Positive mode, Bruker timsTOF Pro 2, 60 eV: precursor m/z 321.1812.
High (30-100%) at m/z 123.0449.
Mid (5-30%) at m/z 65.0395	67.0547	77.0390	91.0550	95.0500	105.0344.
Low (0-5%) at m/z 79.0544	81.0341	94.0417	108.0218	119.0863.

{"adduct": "[M+H]+", "candidate_formulas": "C17H24N2O4 (+1.0 ppm), C14H25FN2O5 (-2.6 ppm), C10H21F5N6 (-2.7 ppm); 26 CHNOPSFCl formulas within 10 ppm", "formula": "C17H24N2O4", "fragments": "123.0449 C7H7O2+; 105.0344 C7H5O+; 95.0500 C6H7O+; 91.0550 C7H7+; 77.0390 C6H5+; 67.0547 C5H7+; 65.0395 C5H5+", "groups": "amide, piperidine, furan", "smiles": "CCc1ccoc1C(=O)N1CCC(C2CCC(C(N)=O)O2)CC1"}
